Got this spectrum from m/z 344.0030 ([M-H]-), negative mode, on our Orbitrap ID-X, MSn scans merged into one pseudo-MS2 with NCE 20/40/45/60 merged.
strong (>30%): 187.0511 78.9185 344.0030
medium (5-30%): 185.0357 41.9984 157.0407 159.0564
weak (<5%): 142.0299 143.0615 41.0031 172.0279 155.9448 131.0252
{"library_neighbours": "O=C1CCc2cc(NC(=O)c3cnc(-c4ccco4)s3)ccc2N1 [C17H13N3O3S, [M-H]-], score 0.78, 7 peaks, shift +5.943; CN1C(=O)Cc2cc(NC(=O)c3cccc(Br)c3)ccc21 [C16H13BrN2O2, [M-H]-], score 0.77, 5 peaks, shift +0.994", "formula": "C15H12BrN3O2", "groups": "amide; lactam; benzene ring; pyridine; aryl bromide", "smiles": "O=C1CCc2cc(NC(=O)c3cncc(Br)c3)ccc2N1", "name": "5-BROMO-N-(2-OXO-1,2,3,4-TETRAHYDROQUINOLIN-6-YL)PYRIDINE-3-CARBOXAMIDE"}
